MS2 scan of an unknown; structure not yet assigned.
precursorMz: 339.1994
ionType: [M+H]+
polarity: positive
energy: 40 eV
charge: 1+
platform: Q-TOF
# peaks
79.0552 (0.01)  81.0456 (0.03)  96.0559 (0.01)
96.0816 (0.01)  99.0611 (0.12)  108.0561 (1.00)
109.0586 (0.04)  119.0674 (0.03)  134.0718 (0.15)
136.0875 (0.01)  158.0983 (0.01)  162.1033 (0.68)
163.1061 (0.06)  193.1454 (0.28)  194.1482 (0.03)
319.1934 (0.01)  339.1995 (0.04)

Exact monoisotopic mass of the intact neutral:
338.1918
Q: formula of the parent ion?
C17H25F2N4O+
The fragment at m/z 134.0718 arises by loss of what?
C10H17F2NO
Provide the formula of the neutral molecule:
C17H24F2N4O
What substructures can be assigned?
amide, aniline nitrogen, piperidine
Structure, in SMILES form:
CN(C(=O)C1CCCC(F)(F)C1)C1CCN(c2cccnn2)CC1
